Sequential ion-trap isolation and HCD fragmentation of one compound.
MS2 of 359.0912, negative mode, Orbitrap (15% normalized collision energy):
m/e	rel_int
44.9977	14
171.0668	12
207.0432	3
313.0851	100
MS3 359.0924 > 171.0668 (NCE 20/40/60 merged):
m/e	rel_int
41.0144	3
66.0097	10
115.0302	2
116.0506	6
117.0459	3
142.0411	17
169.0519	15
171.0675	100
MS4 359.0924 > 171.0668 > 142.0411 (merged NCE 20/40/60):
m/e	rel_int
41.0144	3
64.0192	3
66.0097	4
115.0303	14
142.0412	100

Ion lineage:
C17H16ClN4O3- -(C8H9ClO3)-> C9H7N4- -(CH3N)-> C8H4N3-
ADDUCT: [M+HCOO]-
FORMULA: C16H15ClN4O
SMILES: c1ccc(Cl)cc1COc1ccccc1CNc1ncn[nH]1
